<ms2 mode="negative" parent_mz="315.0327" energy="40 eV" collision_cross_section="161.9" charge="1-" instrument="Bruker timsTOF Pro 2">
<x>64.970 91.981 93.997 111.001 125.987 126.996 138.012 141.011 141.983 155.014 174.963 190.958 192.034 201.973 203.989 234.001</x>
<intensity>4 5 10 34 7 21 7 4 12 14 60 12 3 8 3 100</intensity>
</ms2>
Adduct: [M-H]-
Formula: C11H13ClN4O3S
Smiles: COc1ccc(Cl)cc1S(=O)(=O)N(C)Cc1nnc[nH]1
